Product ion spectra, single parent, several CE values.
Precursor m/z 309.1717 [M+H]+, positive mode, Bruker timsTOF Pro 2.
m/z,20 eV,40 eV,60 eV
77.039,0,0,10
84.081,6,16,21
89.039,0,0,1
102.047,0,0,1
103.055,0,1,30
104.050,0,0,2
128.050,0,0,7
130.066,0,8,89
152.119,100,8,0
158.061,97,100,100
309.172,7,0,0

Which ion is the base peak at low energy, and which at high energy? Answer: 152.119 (C8H14N3+) and 158.061 (C10H8NO+), respectively.
Question: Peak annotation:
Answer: 158.061 C10H8NO+; 152.119 C8H14N3+; 130.066 C9H8N+; 84.081 C5H10N+; 77.039 C6H5+
Question: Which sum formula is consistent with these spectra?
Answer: C18H20N4O
Question: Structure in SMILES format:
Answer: Cc1[nH]c2ccccc2c1C(=O)N1CCCC(n2cccn2)C1
